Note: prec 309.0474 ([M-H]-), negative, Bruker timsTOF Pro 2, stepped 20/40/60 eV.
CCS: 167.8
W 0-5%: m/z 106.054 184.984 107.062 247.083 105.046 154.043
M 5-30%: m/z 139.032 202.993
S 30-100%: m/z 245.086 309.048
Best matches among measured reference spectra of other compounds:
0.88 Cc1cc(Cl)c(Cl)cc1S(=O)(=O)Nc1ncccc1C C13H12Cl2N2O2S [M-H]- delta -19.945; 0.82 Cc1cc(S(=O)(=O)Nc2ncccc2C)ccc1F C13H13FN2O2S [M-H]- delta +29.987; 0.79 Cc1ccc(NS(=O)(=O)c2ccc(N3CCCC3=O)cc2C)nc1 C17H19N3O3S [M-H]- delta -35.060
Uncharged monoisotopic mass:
310.0543
What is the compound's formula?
C14H15ClN2O2S
What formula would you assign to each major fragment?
202.993 C8H8ClO2S-, 139.032 C8H8Cl-, 106.054 C6H6N2-
Any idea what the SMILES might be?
Cc1cc(S(=O)(=O)Nc2ncccc2C)c(C)cc1Cl
